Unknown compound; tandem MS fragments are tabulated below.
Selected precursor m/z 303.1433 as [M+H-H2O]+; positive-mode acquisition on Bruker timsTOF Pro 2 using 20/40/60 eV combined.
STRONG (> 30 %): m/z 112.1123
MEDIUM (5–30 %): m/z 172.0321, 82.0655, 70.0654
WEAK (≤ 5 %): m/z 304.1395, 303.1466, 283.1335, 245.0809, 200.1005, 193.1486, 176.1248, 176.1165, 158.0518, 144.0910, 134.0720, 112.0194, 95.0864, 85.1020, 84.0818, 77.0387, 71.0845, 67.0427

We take [M+H-H2O]+, so the intact neutral weighs 303.1433 + 17.0033 = 320.1466 Da.
formula_candidates=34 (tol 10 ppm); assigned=C13H19F3N4O2; error=+1.8 ppm; rdbe=5
Diagnostic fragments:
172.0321 C6H4F2N3O+, loss of C7H14FN
112.1123 C7H14N+, loss of C6H4F3N3O
95.0864 C7H11+, loss of C6H7F3N4O
82.0655 C5H8N+, loss of C8H10F3N3O
70.0654 C4H8N+, loss of C9H10F3N3O
Fragment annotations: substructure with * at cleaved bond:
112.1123 *N(CC(*)(C)C)C1CC1
70.0654 *CN(*)C1CC1
Pretty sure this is Cn1cc(NC(=O)N(CC(C)(C)O)C2CC2)c(C(F)(F)F)n1 - formula checks out as C13H19F3N4O2.
